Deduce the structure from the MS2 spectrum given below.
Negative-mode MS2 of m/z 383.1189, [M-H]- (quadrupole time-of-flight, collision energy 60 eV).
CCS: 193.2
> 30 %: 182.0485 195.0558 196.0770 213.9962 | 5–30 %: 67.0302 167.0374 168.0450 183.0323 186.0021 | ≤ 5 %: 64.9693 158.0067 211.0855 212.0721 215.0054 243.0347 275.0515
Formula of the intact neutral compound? C19H20N4O3S
Give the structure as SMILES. CCN1C(=O)c2cccc3c(S(=O)(=O)NCCCn4ccnc4)ccc1c23
